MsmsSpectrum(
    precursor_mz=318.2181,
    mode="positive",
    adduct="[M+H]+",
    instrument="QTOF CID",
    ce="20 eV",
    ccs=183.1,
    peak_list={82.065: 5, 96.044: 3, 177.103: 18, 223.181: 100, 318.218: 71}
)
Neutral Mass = 317.2103
Formula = C18H27N3O2
Fragments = 223.181 C13H23N2O+, 177.103 C10H13N2O+, 96.044 C5H6NO+, 82.065 C5H8N+
Smiles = C1(Oc2cccnc2)CCN(CC(=O)NCC2CCCCC2)C1
